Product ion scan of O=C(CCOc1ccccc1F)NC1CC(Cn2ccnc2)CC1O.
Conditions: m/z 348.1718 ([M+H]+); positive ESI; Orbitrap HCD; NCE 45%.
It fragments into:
55.018 4 C3H3O+
69.044 33 C3H5N2+
72.044 3 C3H6NO+
79.054 13 C6H7+
96.080 100 C6H10N+
97.064 10 C6H9O+
114.091 12 C6H12NO+
125.039 13 C7H6FO+
167.050 16 C9H8FO2+
